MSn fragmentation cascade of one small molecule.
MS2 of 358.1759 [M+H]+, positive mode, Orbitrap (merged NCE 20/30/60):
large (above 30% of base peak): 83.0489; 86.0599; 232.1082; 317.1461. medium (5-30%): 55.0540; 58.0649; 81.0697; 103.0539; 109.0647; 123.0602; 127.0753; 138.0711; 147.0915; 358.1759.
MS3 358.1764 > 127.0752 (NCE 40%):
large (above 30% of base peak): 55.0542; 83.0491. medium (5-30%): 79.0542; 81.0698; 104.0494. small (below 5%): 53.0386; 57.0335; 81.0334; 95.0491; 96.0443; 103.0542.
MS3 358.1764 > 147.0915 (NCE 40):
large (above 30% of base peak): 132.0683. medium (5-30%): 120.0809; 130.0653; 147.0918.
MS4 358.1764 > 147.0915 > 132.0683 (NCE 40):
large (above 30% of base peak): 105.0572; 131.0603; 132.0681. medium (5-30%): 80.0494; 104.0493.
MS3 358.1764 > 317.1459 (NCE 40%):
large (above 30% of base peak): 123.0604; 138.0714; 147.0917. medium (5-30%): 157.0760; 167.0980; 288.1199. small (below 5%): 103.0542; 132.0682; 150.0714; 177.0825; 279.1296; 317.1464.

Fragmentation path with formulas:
C19H24N3O4+ -(C12H13N3O2)-> C7H11O2+
C19H24N3O4+ -(C10H13NO4)-> C9H11N2+ -(CH3)-> C8H8N2+
Q: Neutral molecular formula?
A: C19H23N3O4
Q: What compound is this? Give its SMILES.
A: O=C(CCC1CCOC1)N1CCOCC1c1noc(-c2ccccc2)n1
